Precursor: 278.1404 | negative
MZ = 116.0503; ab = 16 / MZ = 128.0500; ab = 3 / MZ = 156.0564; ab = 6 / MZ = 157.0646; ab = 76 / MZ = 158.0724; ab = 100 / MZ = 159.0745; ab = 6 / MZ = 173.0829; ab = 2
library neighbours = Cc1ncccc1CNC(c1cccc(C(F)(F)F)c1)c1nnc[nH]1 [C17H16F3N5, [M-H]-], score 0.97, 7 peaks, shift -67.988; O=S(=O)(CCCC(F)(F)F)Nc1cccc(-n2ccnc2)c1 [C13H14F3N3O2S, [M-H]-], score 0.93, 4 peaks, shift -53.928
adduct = [M-H]-
formula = C16H17N5
smiles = Cc1ncccc1CNC(c1ccccc1)c1nnc[nH]1
instrument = Bruker timsTOF Pro 2
collision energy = 40 eV
ccs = 170.4
